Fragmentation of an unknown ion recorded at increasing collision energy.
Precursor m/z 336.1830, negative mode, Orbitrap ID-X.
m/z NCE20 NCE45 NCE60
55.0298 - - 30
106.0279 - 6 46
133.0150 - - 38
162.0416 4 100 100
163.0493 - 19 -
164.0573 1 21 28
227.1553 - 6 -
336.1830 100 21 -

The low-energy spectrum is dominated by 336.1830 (C19H22N5O-), the high-energy spectrum by 162.0416 (C6H4N5O-).
Question: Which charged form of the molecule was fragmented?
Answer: [M-H]-
Question: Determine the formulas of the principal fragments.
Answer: 164.0573 C6H6N5O-; 163.0493 C6H5N5O-; 162.0416 C6H4N5O-; 133.0150 C5HN4O-; 106.0279 C4H2N4-
Question: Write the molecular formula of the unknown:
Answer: C19H23N5O
Question: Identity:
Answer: 6-({[1-(2,4-dimethylphenyl)cyclopentyl]methyl}amino)-1H,4H,7H-pyrazolo[3,4-d]pyrimidin-4-one
Question: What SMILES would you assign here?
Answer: Cc1ccc(C2(CNc3nc4[nH]ncc4c(=O)[nH]3)CCCC2)c(C)c1
